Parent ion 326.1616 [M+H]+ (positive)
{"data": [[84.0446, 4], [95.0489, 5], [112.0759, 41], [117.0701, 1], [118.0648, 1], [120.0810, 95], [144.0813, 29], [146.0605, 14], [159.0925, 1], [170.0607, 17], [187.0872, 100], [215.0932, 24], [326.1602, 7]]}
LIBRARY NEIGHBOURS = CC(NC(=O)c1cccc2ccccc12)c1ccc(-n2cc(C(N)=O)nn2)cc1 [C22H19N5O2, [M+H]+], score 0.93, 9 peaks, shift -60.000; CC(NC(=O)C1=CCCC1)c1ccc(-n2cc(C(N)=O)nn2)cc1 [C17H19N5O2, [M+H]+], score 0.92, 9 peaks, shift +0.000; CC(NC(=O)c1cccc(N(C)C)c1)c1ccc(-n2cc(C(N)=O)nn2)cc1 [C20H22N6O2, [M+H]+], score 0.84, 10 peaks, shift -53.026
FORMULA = C17H19N5O2
SMILES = CC(NC(=O)C=C1CCC1)c1ccc(-n2cc(C(N)=O)nn2)cc1
INSTRUMENT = Bruker timsTOF Pro 2
COLLISION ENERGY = 20 eV
CCS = 191.1
